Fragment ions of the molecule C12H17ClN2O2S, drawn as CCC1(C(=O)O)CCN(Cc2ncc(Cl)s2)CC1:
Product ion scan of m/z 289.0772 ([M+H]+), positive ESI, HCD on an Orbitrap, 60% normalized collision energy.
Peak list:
(55.0542, 0.10)  (70.0650, 0.27)  (112.1120, 0.17)  (124.1120, 0.98)  (131.9669, 0.08)  (142.1225, 0.28)  (152.1069, 0.10)  (170.1175, 1.00)
